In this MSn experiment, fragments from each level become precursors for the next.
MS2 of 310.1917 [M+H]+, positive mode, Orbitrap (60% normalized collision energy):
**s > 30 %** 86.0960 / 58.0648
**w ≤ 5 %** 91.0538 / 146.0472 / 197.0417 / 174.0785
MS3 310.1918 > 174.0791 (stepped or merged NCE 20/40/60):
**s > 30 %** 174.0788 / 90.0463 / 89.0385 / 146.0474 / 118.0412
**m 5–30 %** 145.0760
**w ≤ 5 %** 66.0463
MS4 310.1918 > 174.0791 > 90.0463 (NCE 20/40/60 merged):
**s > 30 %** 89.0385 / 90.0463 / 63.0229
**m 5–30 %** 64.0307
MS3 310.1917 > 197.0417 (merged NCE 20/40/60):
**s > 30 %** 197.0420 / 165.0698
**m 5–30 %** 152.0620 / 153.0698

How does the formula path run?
C19H24N3O+ -(C9H14N)-> C10H10N2O+ -(C3H4N2O)-> C7H6+
Which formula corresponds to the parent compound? C19H23N3O
Identify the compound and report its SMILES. CN(C)CCCOc1nn(Cc2ccccc2)c2ccccc12
Which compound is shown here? Benzydamine
